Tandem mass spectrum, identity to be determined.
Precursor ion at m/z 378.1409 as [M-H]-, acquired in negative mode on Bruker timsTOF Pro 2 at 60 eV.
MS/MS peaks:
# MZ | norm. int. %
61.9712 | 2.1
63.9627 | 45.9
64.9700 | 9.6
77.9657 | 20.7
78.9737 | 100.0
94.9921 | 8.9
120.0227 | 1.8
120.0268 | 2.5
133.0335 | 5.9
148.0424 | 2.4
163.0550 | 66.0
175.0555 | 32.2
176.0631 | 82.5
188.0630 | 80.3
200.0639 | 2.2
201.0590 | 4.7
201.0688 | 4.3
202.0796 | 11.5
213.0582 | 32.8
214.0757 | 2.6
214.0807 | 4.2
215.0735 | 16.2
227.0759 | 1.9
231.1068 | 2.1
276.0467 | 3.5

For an [M-H]- ion, the uncharged species has mass 378.1409 + 1.0073 = 379.1482 Da.
94 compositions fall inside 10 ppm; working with C17H22FN5O2S (+0.9 ppm; RDBE 9).
Fragment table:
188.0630 C10H7FN3-, loss of C7H14N2O2S
176.0631 C9H7FN3-, loss of C8H14N2O2S
78.9737 HNO2S-, loss of C17H20FN4
77.9657 NO2S-, loss of C17H21FN4
63.9627 O2S-, loss of C17H21FN5
Matched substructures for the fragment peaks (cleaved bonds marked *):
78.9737 *NS(*)(=O)=O
77.9657 *NS(*)(=O)=O
The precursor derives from N-[3-(4-fluorophenyl)-5H,6H,7H,8H-[1,2,4]triazolo[4,3-a]pyridin-6-yl]piperidine-1-sulfonamide (C17H22FN5O2S), SMILES O=S(=O)(NC1CCc2nnc(-c3ccc(F)cc3)n2C1)N1CCCCC1.
Chiral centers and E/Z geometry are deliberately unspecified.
